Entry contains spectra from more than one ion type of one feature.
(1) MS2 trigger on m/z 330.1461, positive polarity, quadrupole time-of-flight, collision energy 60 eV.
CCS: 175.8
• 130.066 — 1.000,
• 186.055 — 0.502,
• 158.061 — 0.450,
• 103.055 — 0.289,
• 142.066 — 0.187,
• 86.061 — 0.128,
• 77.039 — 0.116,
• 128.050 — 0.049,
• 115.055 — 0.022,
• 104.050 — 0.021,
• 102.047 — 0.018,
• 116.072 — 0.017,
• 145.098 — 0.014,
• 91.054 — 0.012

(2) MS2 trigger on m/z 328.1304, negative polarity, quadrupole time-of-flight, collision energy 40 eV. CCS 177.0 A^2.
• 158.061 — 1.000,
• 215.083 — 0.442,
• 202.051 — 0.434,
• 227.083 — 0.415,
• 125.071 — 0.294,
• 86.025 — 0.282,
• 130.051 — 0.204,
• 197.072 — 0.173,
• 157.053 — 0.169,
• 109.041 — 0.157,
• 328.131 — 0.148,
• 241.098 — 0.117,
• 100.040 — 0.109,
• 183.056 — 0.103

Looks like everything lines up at 329.1388 from 330.1461 as [M+H]+, 329.1377 from 328.1304 as [M-H]- neutral.
{"formula": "C17H19N3O4", "fragments": "from the [M-H]- precursor, 227.083 C13H11N2O2-, 215.083 C12H11N2O2-, 158.061 C10H8NO-, 125.071 C6H9N2O-, 86.025 C3H4NO2-", "smiles": "CNC(=O)C1CN(C(=O)c2cnc3c(C)cccc3c2O)CCO1"}
